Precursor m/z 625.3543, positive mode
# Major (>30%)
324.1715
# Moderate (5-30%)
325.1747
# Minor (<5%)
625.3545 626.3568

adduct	[2M+Na]+
formula	C14H27N3O2S
fragments	324.1715 C14H27N3NaO2S+
instrument	Bruker timsTOF Pro 2
collision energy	20 eV
ccs	256.8
